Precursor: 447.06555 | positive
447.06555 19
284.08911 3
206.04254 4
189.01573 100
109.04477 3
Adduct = [M+H]+
Formula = C18H17F3N2O4S2
Fragments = 206.04254 C8H7F3NO2+; 189.01573 C8H4F3O2+
Smiles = O=C(c1ccc(OC(F)(F)F)cc1)N1CC2CC1CC2NS(=O)(=O)c1cccs1
Instrument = Orbitrap ID-X
Collision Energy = NCE 30%
